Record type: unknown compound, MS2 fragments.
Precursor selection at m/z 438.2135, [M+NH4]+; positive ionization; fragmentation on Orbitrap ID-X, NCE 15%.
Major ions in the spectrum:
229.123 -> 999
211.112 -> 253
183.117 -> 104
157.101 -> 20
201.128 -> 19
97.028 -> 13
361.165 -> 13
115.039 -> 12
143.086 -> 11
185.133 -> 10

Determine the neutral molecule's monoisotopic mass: 420.1784. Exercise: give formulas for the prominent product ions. 229.123 C15H17O2+; 211.112 C15H15O+; 183.117 C14H15+. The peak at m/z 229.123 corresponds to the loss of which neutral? C7H15NO6. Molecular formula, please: C22H28O8. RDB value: 9. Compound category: Lipids and lipid-like molecules > Prenol lipids. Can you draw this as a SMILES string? CC1=CC2OC(=O)C(=C)C2C(OC(=O)C(=CCO)CO)CC(C)=CCC1OC(C)=O.
